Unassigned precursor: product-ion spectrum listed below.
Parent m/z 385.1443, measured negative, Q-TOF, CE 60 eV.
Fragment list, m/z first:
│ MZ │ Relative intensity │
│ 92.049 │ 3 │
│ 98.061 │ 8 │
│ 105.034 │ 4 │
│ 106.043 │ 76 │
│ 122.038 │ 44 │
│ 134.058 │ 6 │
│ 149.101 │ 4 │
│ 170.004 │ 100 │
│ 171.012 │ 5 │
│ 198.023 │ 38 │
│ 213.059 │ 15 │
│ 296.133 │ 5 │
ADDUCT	[M+HCOO]-
FORMULA	C16H24N2O4S
GROUPS	amide, sulfonamide, benzene ring, pyrrolidine
SMILES	Cc1cc(S(=O)(=O)N2CC(C)C(C(N)=O)C2)ccc1OC(C)C
NAME	(3S,4S)-4-methyl-1-[3-methyl-4-(propan-2-yloxy)benzenesulfonyl]pyrrolidine-3-carboxamide
